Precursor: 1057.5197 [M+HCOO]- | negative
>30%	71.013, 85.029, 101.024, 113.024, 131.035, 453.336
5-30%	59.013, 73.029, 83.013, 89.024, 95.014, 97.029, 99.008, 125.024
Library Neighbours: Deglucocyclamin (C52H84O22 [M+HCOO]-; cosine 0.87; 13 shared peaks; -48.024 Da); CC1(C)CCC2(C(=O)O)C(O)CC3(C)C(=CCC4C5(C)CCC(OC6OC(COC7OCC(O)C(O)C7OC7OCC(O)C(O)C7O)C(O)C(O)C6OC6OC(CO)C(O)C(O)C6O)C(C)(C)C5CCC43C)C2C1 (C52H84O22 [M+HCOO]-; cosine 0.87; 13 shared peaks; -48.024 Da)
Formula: C51H80O20
Fragments: 453.336 C30H45O3-, 131.035 C5H7O4-, 113.024 C5H5O3-, 101.024 C4H5O3-, 89.024 C3H5O3-, 85.029 C4H5O2-, 71.013 C3H3O2-, 59.013 C2H3O2-
Smiles: C1(C)(C)C(OC2OC(COC3OCC(O)C(OC4OCC(O)C(O)C4O)C3O)C(OC3OCC(O)C(O)C3O)C(O)C2O)CCC2(C)C1CCC1(C)C2CC=C2C3C(C)C(=C)CCC3(C(=O)O)CCC21C
Instrument: Orbitrap ID-X
Collision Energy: stepped or merged NCE 15/20/60
